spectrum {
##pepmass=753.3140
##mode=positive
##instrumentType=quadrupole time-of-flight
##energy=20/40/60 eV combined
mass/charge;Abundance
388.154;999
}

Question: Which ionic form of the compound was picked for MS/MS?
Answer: [2M+Na]+
Question: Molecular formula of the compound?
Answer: C22H23NO4
